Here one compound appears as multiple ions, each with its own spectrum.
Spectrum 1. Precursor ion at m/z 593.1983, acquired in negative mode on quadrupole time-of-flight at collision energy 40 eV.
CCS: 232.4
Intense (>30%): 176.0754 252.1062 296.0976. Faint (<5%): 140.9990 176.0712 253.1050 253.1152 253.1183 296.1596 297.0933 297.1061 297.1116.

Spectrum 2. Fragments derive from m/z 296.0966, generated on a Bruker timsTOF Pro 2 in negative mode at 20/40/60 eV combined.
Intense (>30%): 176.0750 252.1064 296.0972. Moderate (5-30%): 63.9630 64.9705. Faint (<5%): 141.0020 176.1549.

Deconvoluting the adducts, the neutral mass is 297.1028 from 593.1983 as [2M-H]-, 297.1039 from 296.0966 as [M-H]-.
Question: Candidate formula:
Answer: C14H19NO4S
Question: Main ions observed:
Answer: from the [M-H]- precursor, 252.1064 C13H18NO2S-, 176.0750 C7H14NO2S-, 64.9705 HO2S-, 63.9630 O2S-
Question: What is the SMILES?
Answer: CC1CC(C)CN(S(=O)(=O)c2cccc(C(=O)O)c2)C1
